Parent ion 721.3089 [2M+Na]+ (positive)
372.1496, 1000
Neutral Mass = 349.1602
Formula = C18H21F2N3O2
Instrument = Bruker timsTOF Pro 2
Collision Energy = 40 eV
Ccs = 258.2
